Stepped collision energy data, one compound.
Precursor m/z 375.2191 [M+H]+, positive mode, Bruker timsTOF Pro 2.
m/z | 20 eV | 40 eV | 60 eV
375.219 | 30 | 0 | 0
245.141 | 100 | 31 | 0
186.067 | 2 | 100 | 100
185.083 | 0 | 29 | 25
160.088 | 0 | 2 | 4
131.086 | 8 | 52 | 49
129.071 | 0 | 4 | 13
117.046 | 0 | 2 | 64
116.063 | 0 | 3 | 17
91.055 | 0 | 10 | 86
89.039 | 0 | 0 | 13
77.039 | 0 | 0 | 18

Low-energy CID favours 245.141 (C13H17N4O+), whereas high-energy CID favours 186.067 (C10H8N3O+).
{"fragments": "245.141 C13H17N4O+, 186.067 C10H8N3O+, 185.083 C10H9N4+, 131.086 C10H11+, 129.071 C10H9+, 116.063 C9H8+, 91.055 C7H7+, 89.039 C7H5+", "formula": "C23H26N4O", "smiles": "CCCN(C(=O)c1nc(C)n(-c2ccccc2)n1)C1CCc2ccccc2C1"}
